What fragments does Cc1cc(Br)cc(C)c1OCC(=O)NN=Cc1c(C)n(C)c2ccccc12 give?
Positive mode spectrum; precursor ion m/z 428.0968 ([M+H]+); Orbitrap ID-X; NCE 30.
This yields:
> 30 %: 198.0915 | 5–30 %: 145.0886 [C10H11N+]; 170.0840 [C11H10N2+]; 171.0917 [C11H11N2+]; 171.1051; 187.1100 [C11H13N3+]; 200.1187 [C12H14N3+]; 229.1211
